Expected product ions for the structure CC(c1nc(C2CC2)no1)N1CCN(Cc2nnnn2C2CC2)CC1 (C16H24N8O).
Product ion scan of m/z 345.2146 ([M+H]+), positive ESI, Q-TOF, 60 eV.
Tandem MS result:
1) 67.042	4 C4H5N+
2) 68.050	5 C4H6N+
3) 69.045	2 C3H5N2+
4) 70.065	11 C4H8N+
5) 82.065	85 C5H8N+
6) 83.061	20 C4H7N2+
7) 84.081	11 C5H10N+
8) 94.066	6 C6H8N+
9) 95.060	7 C5H7N2+
10) 96.068	4 C5H8N2+
11) 96.082	5 C6H10N+
12) 97.076	29 C5H9N2+
13) 98.085	51 C5H10N2+
14) 108.081	2 C7H10N+
15) 109.077	5 C6H9N2+
16) 110.084	11 C6H10N2+
17) 125.108	100 C7H13N2+
18) 152.119	13 C8H14N3+
19) 168.114	2 C8H14N3O+
CCS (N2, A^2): 184.6
